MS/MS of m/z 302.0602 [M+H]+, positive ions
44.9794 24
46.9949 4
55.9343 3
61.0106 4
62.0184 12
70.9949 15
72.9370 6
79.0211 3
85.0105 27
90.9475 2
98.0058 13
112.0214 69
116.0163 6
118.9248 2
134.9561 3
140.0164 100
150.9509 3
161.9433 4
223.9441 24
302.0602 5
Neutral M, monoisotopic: 301.0521. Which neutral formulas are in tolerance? C14H9ClFN5 (-0.4 ppm), C14H11N3O3S (+2.7 ppm), C10H10F2N5O2P (-3.6 ppm); 26 CHNOPSFCl formulas within 5 ppm. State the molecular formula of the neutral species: C14H11N3O3S. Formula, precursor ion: C14H12N3O3S+. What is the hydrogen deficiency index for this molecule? 11. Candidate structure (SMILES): c1nc(CCc2nc(-c3ccc4c(c3)OCO4)no2)cs1. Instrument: Orbitrap ID-X, MSn scans merged into one pseudo-MS2. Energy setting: stepped or merged NCE 15/20/40/60.
